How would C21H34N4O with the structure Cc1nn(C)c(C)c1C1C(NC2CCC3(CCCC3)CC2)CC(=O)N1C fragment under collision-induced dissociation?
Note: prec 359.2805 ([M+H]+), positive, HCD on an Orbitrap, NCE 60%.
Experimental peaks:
{81.070, 100} | {95.085, 68} | {123.092, 45} | {164.118, 38} | {149.107, 36} | {192.113, 31} | {147.091, 31} | {96.044, 30}
